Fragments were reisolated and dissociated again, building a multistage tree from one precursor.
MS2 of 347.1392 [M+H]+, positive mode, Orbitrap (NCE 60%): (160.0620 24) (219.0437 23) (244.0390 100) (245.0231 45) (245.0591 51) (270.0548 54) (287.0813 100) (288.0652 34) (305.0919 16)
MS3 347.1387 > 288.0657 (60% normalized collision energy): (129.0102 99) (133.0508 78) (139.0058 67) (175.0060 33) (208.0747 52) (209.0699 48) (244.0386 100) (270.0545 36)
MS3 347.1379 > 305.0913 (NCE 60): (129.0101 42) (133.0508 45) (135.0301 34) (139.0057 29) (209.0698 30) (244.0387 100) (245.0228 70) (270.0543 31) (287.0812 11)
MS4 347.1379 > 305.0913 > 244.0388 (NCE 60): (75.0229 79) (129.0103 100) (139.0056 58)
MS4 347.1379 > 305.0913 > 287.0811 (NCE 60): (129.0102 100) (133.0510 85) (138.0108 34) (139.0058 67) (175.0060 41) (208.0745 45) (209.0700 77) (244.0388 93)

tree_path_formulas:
C16H20ClN6O+ -(C3H9N)-> C13H11ClN5O+
C16H20ClN6O+ -(C3H6)-> C13H14ClN6O+ -(C2H7NO)-> C11H7ClN5+
C16H20ClN6O+ -(C3H6)-> C13H14ClN6O+ -(H2O)-> C13H12ClN6+
{"formula": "C16H19ClN6O", "class": "Imidazopyrimidines / Purines and purine derivatives", "smiles": "CC(C)n1cnc2c(Nc3cccc(Cl)c3)nc(NCCO)nc21"}
